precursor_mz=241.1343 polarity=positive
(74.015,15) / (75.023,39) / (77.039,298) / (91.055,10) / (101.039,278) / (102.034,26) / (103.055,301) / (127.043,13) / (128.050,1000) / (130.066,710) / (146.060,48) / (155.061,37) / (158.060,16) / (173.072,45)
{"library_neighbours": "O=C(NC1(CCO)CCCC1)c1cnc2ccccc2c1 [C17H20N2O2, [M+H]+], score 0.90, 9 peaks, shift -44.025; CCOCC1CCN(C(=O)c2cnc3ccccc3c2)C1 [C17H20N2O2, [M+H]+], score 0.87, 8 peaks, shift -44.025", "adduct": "[M+H]+", "neutral_mass": "240.1263", "candidate_formulas": "C7H18ClFN6 (+2.0 ppm), C15H16N2O (+3.2 ppm), C14H21ClO (-4.5 ppm), C10H22FO3P (-8.5 ppm); 11 CHNOPSFCl formulas within 10 ppm", "formula": "C15H16N2O", "precursor_ion": "C15H17N2O+", "fragments": "173.072 C10H9N2O+; 155.061 C10H7N2+; 130.066 C9H8N+; 128.050 C9H6N+; 77.039 C6H5+", "groups": "amide, benzene ring, pyridine", "smiles": "O=C(NC1CCCC1)c1cnc2ccccc2c1", "instrument": "Bruker timsTOF Pro 2", "collision_energy": "60 eV", "ccs": "162.1"}
